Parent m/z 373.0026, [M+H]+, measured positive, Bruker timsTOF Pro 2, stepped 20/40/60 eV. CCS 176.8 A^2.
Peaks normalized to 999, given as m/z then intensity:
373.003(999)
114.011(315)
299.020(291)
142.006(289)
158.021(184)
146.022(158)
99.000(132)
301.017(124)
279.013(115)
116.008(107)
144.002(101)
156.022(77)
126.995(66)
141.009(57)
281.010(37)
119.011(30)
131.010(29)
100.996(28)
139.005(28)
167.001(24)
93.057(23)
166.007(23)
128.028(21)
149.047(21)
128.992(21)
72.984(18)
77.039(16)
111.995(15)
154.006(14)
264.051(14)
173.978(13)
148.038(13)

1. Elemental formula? C15H8ClF3N2O2S
2. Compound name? 2-[(5-chloro-1,3-benzoxazol-2-yl)sulfanyl]-N-(2,3,4-trifluorophenyl)acetamide
3. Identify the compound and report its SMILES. O=C(CSc1nc2cc(Cl)ccc2o1)Nc1ccc(F)c(F)c1F
